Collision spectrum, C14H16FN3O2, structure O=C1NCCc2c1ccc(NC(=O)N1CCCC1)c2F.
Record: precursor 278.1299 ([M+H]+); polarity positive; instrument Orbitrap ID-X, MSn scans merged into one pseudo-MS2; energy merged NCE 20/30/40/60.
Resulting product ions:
Small peaks [up to 5%]: 154.040 [C9H4N3+], 107.029 [C7H4F+], 98.060 [C5H8NO+], 89.039 [C7H5+]. Mid-size peaks [5 to 30%]: 278.130 [C14H17FN3O2+], 189.046 [C10H6FN2O+], 162.035 [C9H5FNO+], 146.040 [C9H5FN+], 136.056 [C8H7FN+], 134.040 [C8H5FN+], 116.049 [C8H6N+], 109.045 [C7H6F+], 72.081 [C4H10N+], 55.054 [C4H7+]. Big peaks [over 30%]: 207.057 [C10H8FN2O2+], 164.051 [C9H7FNO+].
